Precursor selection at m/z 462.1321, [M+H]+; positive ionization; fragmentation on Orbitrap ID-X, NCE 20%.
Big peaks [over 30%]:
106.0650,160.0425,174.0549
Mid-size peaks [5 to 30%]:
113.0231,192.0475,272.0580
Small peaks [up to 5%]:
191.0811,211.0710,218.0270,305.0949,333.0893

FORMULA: C21H23N3O7S
FRAGMENTS: 333.0893 C16H17N2O4S+; 305.0949 C15H17N2O3S+; 272.0580 C11H14NO5S+; 192.0475 C10H10NOS+; 174.0549 C10H8NO2+; 160.0425 C6H10NO2S+; 113.0231 C5H5O3+; 106.0650 C7H8N+
CLASS: Organoheterocyclic compounds > Lactams > Beta lactams
SMILES: Cc1oc(=O)oc1COC(=O)C1N2C(=O)C(NC(=O)C(N)c3ccccc3)C2SC1(C)C
NAME: Lenampicillin
